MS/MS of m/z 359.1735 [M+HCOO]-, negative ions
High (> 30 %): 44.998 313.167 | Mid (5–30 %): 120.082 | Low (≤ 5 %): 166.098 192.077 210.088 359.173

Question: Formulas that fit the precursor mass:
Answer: C15H27N2O3P (-2.0 ppm), C9H24ClFN8O (+2.3 ppm), C17H22N4O2 (+3.3 ppm), C11H24F2N4O4 (-4.0 ppm), C9H27ClN8S (-4.8 ppm); 13 CHNOPSFCl formulas within 5 ppm
Question: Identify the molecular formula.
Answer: C17H22N4O2
Question: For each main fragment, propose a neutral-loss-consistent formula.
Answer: 313.167 C17H21N4O2-, 166.098 C8H12N3O-, 120.082 C8H10N-
Question: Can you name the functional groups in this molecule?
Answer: urea; benzene ring; pyrazole
Question: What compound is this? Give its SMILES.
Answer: n1(C2CCOCC2)cc(NC(=O)Nc2ccc(C)c(C)c2)cn1
Question: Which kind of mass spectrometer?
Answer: Orbitrap ID-X
Question: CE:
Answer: NCE 15%
